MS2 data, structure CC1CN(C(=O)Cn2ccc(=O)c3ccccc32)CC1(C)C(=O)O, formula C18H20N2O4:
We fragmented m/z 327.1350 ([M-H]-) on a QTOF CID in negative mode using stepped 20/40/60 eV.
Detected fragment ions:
MZ: 142.088,144.046,157.053,158.061,184.040,283.145,297.125,327.135
Rel. Int.: 0.30,0.16,0.09,0.68,0.12,0.64,0.07,1.00
annotation: C7H12NO2-,C9H6NO-,C10H7NO-,C10H8NO-,C11H6NO2-,C17H19N2O2-,C17H17N2O3-,C18H19N2O4-
CCS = 189.6
